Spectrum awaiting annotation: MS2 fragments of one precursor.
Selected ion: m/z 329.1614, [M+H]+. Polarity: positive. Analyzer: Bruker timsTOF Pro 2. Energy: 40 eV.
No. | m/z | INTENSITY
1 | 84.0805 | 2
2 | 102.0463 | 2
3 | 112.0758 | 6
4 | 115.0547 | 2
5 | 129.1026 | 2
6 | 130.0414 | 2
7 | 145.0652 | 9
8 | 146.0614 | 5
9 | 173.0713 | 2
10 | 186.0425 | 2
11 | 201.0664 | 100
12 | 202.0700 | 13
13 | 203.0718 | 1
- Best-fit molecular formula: C17H20N4O3
- SMILES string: COc1cccc(-c2cc(C(=O)N3CCC(C(N)=O)CC3)[nH]n2)c1
